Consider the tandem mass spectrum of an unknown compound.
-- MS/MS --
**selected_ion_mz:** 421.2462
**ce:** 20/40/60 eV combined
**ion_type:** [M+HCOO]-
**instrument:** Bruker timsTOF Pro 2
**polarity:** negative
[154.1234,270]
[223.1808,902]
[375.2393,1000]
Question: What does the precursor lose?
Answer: CH2O2 (formic acid from the adduct) to 375.2393
Question: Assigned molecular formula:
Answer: C20H32N4O3
Question: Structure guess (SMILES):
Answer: CCc1ncc(CNC(=O)N2CCN(C(=O)CCC3CCCCC3)CC2)o1
